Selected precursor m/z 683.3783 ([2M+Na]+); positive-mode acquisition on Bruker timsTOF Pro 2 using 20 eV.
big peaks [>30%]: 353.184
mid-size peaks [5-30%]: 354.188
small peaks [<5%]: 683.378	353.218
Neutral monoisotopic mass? 330.1943. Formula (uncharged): C19H26N2O3.
